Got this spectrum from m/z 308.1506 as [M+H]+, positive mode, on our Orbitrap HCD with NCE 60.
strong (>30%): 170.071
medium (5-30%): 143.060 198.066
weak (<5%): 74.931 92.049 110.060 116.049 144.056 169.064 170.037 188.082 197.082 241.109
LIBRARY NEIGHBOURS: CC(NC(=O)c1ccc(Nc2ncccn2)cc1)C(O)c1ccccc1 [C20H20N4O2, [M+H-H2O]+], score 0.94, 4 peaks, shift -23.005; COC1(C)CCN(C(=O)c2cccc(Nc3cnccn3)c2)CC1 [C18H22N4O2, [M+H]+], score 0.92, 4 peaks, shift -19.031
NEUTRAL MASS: 307.1433
CANDIDATE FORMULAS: C17H17N5O (0.0 ppm), C13H22FNO6 (+0.7 ppm), C17H25NS2 (+1.6 ppm); 11 CHNOPSFCl formulas within 5 ppm
FORMULA: C17H17N5O
PRECURSOR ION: C17H18N5O+
FRAGMENTS: 198.066 C11H8N3O+; 170.071 C10H8N3+; 143.060 C9H7N2+
GROUPS: amide; aniline nitrogen; benzene ring; pyrimidine
SMILES: O=C(NCCn1cccc1)c1cccc(Nc2ncccn2)c1
